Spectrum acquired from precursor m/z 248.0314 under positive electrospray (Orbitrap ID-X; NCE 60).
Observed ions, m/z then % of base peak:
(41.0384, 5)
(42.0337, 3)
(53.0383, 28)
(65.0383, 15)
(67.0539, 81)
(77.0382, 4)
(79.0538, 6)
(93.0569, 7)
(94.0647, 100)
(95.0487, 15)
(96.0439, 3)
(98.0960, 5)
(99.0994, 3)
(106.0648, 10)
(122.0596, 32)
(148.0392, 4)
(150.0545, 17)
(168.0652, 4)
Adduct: [M+H]+
Fragments: 150.0545 C8H8NO2+; 122.0596 C7H8NO+; 94.0647 C6H8N+
Neutral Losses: H3O4P (phosphoric acid) to 150.0545
Formula: C8H10NO6P
Name: pyridoxal phosphate
Smiles: P(=O)(O)(O)OCc1cnc(C)c(O)c1C=O
Reported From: Homo sapiens, Escherichia coli
